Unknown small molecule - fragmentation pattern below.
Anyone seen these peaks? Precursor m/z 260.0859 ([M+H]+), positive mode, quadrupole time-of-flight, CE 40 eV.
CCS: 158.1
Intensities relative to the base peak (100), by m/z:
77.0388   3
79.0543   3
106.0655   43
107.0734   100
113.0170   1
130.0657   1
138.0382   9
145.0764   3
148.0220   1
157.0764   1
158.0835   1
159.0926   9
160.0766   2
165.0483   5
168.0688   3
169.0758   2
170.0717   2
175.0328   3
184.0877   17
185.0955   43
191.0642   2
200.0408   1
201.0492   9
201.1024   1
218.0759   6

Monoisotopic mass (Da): 259.0779
Substructure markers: 77.0388 = phenyl
Which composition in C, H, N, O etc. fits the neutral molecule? C13H13N3OS
Structural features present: amide; benzene ring; pyrimidine
SMILES: CC(=O)Nc1ccc(Sc2ncccn2)cc1C
Annotated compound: N-[2-methyl-4-(pyrimidin-2-ylsulfanyl)phenyl]acetamide
